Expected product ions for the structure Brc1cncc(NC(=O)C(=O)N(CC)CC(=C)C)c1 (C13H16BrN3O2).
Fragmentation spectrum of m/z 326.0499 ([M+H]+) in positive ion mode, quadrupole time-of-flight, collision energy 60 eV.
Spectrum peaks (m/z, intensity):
m/z (Th)	120.0322	198.9506	119.0245	92.0374	91.0296	143.9449	76.0192
rel. int.	100	95	49	30	22	6	5
annotation	C6H4N2O+	C6H4BrN2O+	C6H3N2O+	C5H4N2+	C5H3N2+	-	C5H2N+
